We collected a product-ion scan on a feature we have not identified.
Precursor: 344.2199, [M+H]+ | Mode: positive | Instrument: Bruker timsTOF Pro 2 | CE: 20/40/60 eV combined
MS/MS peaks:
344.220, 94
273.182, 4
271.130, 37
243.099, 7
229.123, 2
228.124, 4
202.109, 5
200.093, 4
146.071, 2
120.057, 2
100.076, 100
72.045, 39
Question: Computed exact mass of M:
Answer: 343.2121
Question: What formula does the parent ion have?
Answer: C17H26N7O+
Question: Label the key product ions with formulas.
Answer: 271.130 C13H15N6O+; 243.099 C11H11N6O+; 202.109 C10H12N5+; 100.076 C5H10NO+; 72.045 C3H6NO+
Question: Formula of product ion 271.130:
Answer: C13H15N6O+
Question: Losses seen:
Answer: C4H11N (diethylamine) to 271.130
Question: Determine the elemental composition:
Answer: C17H25N7O
Question: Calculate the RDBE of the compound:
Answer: 9
Question: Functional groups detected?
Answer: urea; piperazine; pyrazole
Question: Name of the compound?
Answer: N,N-diethyl-4-[6-(3-methyl-1H-pyrazol-1-yl)pyridazin-3-yl]piperazine-1-carboxamide
Question: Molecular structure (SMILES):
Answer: CCN(CC)C(=O)N1CCN(c2ccc(-n3ccc(C)n3)nn2)CC1
